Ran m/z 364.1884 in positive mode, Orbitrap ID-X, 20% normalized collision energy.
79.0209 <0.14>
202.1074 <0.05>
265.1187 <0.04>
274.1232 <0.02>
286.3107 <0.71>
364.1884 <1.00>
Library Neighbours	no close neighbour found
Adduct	[M+Na]+
Neutral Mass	341.1991
Candidate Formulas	C21H27NO3 (+0.3 ppm), C19H29F2NS (+0.9 ppm), C15H28N5O2P (+3.3 ppm); 15 CHNOPSFCl formulas within 5 ppm
Formula	C21H27NO3
Class	Organoheterocyclic compounds > Benzodioxoles
Smiles	O=C(C=CCCCCC=Cc1ccc2c(c1)OCO2)N1CCCCC1
Name	Pipernonaline
